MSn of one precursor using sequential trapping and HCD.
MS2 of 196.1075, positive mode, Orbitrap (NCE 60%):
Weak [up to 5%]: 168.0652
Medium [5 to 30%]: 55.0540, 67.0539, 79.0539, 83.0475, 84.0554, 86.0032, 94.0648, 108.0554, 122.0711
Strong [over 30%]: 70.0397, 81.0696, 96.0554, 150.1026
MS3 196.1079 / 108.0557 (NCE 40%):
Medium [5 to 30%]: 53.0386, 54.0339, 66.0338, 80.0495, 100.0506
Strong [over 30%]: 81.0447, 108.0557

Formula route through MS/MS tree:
C9H14N3O2+, minus C4H8O2 gives C5H6N3+
ADDUCT: [M+H]+
FORMULA: C9H13N3O2
SMILES: O=C(O)C1CCC(c2ncn[nH]2)CC1
